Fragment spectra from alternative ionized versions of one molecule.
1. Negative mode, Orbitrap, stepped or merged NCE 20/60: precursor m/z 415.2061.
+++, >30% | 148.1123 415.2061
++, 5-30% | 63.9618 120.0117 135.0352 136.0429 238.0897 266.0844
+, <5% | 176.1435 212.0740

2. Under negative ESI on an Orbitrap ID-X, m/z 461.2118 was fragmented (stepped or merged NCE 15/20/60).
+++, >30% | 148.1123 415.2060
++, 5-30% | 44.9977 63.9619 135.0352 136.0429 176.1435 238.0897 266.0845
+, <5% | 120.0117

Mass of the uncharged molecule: 416.2134 from 415.2061 as [M-H]-; 416.2136 from 461.2118 as [M+HCOO]-.
1. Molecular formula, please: C23H32N2O3S
2. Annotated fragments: from the [M-H]- precursor, 238.0897 C12H16NO2S-, 148.1123 C10H14N-, 136.0429 C4H10NO2S-, 120.0117 C3H6NO2S-, 63.9618 O2S-
3. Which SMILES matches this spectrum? CCc1cccc(CC)c1NC(=O)CCc1ccc(S(=O)(=O)NC(C)(C)C)cc1
